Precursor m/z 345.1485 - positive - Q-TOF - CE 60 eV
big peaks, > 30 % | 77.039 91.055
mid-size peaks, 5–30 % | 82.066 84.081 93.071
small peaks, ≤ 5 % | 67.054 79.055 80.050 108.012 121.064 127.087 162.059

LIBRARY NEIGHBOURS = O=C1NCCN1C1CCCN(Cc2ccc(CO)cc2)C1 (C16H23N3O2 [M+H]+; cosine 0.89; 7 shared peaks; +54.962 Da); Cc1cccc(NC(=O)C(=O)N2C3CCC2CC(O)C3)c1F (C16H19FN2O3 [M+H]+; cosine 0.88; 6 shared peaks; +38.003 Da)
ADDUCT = [M+H]+
NEUTRAL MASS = 344.1406
FORMULA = C15H24N2O5S
FRAGMENTS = 93.071 C7H9+; 91.055 C7H7+; 84.081 C5H10N+; 82.066 C5H8N+; 77.039 C6H5+
SMILES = CS(=O)(=O)N1CCC(CNC(=O)C2(C(=O)O)CC3(CCC3)C2)C1
